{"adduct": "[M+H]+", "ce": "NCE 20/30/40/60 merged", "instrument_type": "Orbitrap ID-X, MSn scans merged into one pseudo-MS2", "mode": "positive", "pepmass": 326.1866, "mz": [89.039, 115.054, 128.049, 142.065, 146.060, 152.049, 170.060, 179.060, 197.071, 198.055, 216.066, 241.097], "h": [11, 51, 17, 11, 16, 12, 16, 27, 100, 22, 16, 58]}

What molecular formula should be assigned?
C19H23N3O2
Main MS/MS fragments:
241.097 C14H13N2O2+, 198.055 C12H8NO2+, 197.071 C12H9N2O+, 179.060 C12H7N2+, 170.060 C11H8NO+
Putative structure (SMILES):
CCN(CCNC(=O)c1ccc(-c2ccccc2)[nH]c1=O)C1CC1
